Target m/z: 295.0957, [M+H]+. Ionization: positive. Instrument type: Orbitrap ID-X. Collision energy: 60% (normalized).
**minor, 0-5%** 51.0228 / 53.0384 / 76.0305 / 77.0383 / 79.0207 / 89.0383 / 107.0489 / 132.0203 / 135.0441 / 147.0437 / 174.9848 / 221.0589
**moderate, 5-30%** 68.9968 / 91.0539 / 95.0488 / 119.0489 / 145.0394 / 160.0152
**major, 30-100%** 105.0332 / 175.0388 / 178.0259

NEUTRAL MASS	294.0892
PRECURSOR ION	C18H15O4+
FRAGMENTS	175.0388 C10H7O3+; 160.0152 C9H4O3+; 147.0437 C9H7O2+; 132.0203 C8H4O2+; 119.0489 C8H7O+; 105.0332 C7H5O+; 91.0539 C7H7+; 68.9968 C3HO2+
DIAGNOSTIC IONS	105.0332 = benzoyl; 77.0383 = phenyl
FORMULA	C18H14O4
RDBE	12
CLASS	Linear 1,3-diarylpropanoids
NP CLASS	Shikimates and Phenylpropanoids; Flavonoids
GROUPS	ketone; methoxy; benzene ring; furan
SMILES	COc1c(C(=O)CC(=O)c2ccccc2)ccc2occc12
NAME	Pongamol
